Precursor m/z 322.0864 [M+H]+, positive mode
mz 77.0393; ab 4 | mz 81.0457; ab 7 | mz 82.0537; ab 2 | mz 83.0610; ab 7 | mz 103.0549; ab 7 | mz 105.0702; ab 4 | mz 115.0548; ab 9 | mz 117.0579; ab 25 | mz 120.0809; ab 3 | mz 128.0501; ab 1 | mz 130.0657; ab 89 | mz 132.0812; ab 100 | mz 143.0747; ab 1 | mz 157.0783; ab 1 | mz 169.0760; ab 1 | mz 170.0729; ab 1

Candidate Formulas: C14H15N3O4S (+2.5 ppm), C12H18ClFN3O2P (-5.6 ppm), C14H18ClF2NOS (+8.0 ppm); 72 CHNOPSFCl formulas within 10 ppm
Formula: C14H15N3O4S
Smiles: Cn1nccc1S(=O)(=O)N1CCC(C(=O)O)c2ccccc21
Instrument: Bruker timsTOF Pro 2
Collision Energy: 60 eV
